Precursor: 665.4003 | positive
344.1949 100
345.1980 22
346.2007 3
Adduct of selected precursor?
[2M+Na]+
What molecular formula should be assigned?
C17H27N3O3
Assign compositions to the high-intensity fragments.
344.1949 C17H27N3NaO3+
Instrument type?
Bruker timsTOF Pro 2
Collision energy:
40 eV
Collision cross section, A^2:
264.5
